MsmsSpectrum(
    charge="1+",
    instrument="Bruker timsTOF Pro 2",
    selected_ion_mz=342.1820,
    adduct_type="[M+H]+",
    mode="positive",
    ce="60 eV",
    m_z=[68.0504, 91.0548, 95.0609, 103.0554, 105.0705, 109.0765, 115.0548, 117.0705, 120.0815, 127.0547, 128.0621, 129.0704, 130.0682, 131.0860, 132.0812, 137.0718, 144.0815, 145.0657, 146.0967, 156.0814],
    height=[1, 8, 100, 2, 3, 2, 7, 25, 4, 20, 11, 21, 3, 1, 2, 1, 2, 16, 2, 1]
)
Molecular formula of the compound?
C19H23N3O3
Which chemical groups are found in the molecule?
ester; amide; methoxy; benzene ring; pyrrolidine; pyrazole
Q: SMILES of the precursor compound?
COC(=O)C1CN(C(=O)CCc2cnn(C)c2)CC1c1ccccc1
